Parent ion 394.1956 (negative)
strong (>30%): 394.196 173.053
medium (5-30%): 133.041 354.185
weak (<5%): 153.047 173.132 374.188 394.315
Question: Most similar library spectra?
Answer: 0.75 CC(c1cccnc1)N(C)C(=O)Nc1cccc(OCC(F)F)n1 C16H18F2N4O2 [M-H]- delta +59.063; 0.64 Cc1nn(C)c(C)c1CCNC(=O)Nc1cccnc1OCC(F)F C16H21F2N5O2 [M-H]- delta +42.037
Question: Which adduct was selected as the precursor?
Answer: [M-H]-
Question: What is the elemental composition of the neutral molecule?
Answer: C20H27F2N3O3
Question: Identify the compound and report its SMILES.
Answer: O=C(Nc1cccc(OCC(F)F)n1)C1CCC(NC(=O)C2CCCC2)CC1
Question: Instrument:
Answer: Bruker timsTOF Pro 2
Question: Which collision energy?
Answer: 20 eV
Question: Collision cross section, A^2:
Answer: 194.2
